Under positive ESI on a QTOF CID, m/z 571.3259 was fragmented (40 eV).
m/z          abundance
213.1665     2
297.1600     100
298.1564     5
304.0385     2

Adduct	[2M+Na]+
Formula	C16H22N2O2
Precursor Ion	C32H44N4NaO4+
Rdbe	7
